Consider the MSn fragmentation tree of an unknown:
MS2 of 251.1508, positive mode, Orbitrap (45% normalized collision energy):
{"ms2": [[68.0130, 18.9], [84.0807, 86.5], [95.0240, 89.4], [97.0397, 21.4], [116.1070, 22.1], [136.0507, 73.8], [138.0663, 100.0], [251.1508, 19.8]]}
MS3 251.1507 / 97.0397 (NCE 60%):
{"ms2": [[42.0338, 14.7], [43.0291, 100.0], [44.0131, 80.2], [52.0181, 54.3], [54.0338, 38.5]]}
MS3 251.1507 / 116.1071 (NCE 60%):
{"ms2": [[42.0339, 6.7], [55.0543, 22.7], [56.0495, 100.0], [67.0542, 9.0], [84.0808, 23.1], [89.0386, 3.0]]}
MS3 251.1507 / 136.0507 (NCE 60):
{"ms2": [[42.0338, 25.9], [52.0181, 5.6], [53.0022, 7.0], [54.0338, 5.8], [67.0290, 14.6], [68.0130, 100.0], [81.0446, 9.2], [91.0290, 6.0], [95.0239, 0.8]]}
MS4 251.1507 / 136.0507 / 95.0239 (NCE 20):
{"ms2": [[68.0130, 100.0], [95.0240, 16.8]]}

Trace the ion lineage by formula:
C12H19N4O2+, minus C6H5N3O gives C6H14NO+
C12H19N4O2+, minus C6H13NO gives C6H6N3O+, minus C2H3N gives C4H3N2O+
Q: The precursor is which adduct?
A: [M+H]+
Q: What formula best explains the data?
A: C12H18N4O2
Q: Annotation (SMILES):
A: COC1CCCN(C(=O)c2cnc(C)nc2N)C1
